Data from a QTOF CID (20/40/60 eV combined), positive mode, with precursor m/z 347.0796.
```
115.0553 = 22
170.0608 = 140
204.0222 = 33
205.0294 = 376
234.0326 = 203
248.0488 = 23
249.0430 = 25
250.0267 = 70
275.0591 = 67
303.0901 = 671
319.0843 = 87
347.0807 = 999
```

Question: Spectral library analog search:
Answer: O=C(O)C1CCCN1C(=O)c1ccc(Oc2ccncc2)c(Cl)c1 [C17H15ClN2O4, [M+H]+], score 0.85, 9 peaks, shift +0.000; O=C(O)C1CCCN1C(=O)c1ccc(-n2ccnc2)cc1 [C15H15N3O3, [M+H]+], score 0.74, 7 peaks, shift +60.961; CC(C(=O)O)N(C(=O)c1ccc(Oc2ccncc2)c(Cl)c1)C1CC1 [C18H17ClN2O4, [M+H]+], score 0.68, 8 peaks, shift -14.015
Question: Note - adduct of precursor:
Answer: [M+Na]+
Question: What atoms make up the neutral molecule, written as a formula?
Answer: C13H16N4O4S
Question: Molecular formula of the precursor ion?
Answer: C13H16N4NaO4S+
Question: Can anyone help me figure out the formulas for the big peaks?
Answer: 319.0843 C12H16N4NaO3S+, 303.0901 C12H16N4NaO2S+, 275.0591 C12H11N4O2S+
Question: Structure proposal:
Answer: Cc1nc(S(=O)(=O)NCCc2cccc(C(=O)O)n2)cn1C
